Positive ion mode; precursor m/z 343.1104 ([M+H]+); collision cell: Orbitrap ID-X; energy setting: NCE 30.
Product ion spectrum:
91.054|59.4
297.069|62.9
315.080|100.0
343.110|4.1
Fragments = 315.080 C16H15N2O3S+, 297.069 C16H13N2O2S+, 91.054 C7H7+
Neutral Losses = C2H4 (ethylene) to 315.080, C2H6O (ethanol) to 297.069
Diagnostic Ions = 91.054 = benzyl/tropylium
Formula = C18H18N2O3S
Rdbe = 11
Groups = ester; benzene ring; thiophene; pyrimidine
Smiles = CCOC(=O)c1sc(C)c2c(=O)n(Cc3ccccc3)c(C)nc12
